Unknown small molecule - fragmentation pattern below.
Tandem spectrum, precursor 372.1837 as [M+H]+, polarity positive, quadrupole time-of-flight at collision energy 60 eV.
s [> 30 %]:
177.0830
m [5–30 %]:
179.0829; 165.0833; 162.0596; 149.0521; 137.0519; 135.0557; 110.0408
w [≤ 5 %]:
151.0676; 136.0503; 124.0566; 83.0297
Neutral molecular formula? C19H22FN5O2
Structural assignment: CC1Cc2c(C(=O)NCCc3nc4ccc(F)cc4n3C)n[nH]c2C(C)O1
